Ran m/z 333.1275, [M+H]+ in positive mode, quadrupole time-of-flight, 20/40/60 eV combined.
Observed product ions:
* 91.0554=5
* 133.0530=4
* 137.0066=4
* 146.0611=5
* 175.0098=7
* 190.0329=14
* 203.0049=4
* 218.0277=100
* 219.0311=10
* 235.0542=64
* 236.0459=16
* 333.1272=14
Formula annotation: C17H20N2O3S
Substructure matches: amide; alcohol; methoxy; benzene ring; thiazole
In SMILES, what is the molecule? COc1ccccc1-c1nc(C(=O)NC2(CO)CCCC2)cs1
